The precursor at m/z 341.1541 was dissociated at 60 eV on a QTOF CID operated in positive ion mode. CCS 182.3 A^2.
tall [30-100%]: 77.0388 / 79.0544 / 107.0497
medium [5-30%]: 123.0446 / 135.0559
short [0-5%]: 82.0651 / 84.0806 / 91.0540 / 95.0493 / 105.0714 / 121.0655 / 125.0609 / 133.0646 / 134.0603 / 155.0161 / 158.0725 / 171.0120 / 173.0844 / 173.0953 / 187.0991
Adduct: [M+H]+
Formula: C16H24N2O4S
Smiles: Cc1cc(S(=O)(=O)N2CC(C)C(C(N)=O)C2)ccc1OC(C)C
Name: (3S,4S)-4-methyl-1-[3-methyl-4-(propan-2-yloxy)benzenesulfonyl]pyrrolidine-3-carboxamide
